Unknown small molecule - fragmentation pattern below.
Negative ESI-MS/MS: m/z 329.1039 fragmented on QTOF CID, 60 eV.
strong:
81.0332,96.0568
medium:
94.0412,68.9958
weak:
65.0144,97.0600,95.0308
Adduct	[M-H]-
Formula	C14H14F4N4O
Smiles	Cn1nccc1NC(=O)NC(C)(c1ccc(F)cc1)C(F)(F)F
Name	3-(1-methyl-1H-pyrazol-5-yl)-1-[1,1,1-trifluoro-2-(4-fluorophenyl)propan-2-yl]urea
